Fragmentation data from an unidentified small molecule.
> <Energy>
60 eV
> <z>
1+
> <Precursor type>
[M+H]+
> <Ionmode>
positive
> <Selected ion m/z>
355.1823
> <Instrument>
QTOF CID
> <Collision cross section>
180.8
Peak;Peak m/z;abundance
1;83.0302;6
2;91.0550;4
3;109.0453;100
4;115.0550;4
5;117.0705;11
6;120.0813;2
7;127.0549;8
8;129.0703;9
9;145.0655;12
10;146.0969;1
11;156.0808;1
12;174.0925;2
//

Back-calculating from [M+H]+, 355.1823 - 1.0073 yields a neutral mass of 354.1750 Da.
52 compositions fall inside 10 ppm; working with C21H23FN2O2 (+1.9 ppm; RDBE 11).
With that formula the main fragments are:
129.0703 C10H9+, loss of C11H15FN2O2
109.0453 C7H6F+, loss of C14H18N2O2; fluorobenzyl
Which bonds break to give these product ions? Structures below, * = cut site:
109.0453 *Cc1cccc(F)c1
This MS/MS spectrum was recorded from CC(Cc1cccc(F)c1)C(=O)N1CC(C(N)=O)C(c2ccccc2)C1, which has the formula C21H23FN2O2.
